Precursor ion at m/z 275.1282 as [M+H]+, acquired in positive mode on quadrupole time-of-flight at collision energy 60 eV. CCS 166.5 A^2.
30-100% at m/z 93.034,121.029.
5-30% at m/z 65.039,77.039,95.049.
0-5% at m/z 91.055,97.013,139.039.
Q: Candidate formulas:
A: C16H18O4 (+1.5 ppm), C10H20F2O6 (-6.8 ppm), C9H15FN6O3 (+7.1 ppm), C14H15FN4O (-7.5 ppm); 21 CHNOPSFCl formulas within 10 ppm
Q: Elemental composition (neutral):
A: C16H18O4
Q: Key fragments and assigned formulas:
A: 121.029 C7H5O2+, 95.049 C6H7O+, 93.034 C6H5O+, 77.039 C6H5+, 65.039 C5H5+
Q: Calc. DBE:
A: 8
Q: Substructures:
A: ester; benzene ring; alkyne
Q: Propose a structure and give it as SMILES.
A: C#CCCOC(=O)c1ccc(OC2CCOCC2)cc1
